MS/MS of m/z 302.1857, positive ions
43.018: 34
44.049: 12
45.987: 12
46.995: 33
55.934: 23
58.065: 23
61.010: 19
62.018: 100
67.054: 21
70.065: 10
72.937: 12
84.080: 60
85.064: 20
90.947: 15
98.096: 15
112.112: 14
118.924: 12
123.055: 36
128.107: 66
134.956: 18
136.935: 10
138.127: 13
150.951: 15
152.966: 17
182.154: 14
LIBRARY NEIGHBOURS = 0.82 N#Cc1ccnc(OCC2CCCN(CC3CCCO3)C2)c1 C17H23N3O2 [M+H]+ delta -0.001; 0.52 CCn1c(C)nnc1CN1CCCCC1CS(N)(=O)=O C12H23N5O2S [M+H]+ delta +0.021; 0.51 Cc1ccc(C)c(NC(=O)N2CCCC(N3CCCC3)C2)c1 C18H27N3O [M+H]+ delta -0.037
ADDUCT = [M+H]+
FORMULA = C17H23N3O2
FRAGMENTS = 98.096 C6H12N+, 84.080 C5H10N+, 70.065 C4H8N+, 58.065 C3H8N+, 44.049 C2H6N+, 43.018 C2H3O+
RDBE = 8
GROUPS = amide, benzene ring, imidazole
SMILES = CCOCC(=O)N1CC(n2c(C(C)C)nc3ccccc32)C1
INSTRUMENT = Orbitrap ID-X
COLLISION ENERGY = NCE 60%
